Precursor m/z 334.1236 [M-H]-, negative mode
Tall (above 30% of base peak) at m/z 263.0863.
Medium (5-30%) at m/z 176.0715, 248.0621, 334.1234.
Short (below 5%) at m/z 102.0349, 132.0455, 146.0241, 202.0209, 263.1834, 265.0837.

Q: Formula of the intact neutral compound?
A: C16H21N3O3S
Q: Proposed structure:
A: CCNC(=O)Nc1nc(-c2ccc(OC)c(COCC)c2)cs1
Q: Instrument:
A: Bruker timsTOF Pro 2
Q: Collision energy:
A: stepped 20/40/60 eV
Q: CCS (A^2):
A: 191.5
